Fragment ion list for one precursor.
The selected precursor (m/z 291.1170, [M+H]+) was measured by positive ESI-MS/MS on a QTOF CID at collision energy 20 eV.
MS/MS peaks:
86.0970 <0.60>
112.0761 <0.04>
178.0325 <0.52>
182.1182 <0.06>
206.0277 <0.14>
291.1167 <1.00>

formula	C15H18N2O2S
groups	amide, thiophene
name	N-cyclopropyl-N-ethyl-2-[5-methyl-2-(thiophen-3-yl)-1,3-oxazol-4-yl]acetamide
smiles	CCN(C(=O)Cc1nc(-c2ccsc2)oc1C)C1CC1
